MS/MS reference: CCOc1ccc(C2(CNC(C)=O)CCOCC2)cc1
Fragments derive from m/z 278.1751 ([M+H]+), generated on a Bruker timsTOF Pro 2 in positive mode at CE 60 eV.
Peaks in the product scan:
77.0385 35 C6H5+
79.0540 14 C6H7+
84.0808 4 C5H10N+
91.0547 13 C7H7+
96.0814 3 C6H10N+
103.0547 5 C8H7+
104.0623 3 C8H8+
105.0702 5 C8H9+
107.0497 100 C7H7O+
115.0546 16 C9H7+
117.0699 13 C9H9+
127.0545 23 C10H7+
129.0705 5 C10H9+
130.0760 3 C10H10+
131.0497 16 C9H7O+
132.0570 15 C9H8O+
144.0563 11 C10H8O+
145.0644 10 C10H9O+
157.0648 8 C11H9O+
158.0722 7 C11H10O+
